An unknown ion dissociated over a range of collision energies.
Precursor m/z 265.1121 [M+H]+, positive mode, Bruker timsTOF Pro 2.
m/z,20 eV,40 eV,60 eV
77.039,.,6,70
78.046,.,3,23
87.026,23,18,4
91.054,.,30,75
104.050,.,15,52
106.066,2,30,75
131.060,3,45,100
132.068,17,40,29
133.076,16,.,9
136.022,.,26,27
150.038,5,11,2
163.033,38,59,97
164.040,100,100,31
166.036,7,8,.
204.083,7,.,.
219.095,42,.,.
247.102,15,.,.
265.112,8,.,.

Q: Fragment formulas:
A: 247.102 C12H15N4S+, 91.054 C7H7+, 87.026 C4H7S+, 78.046 C6H6+, 77.039 C6H5+
Q: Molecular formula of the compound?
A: C12H16N4OS
Q: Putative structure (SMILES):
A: Cc1ccc(-n2nnnc2SCC(C)(C)O)cc1
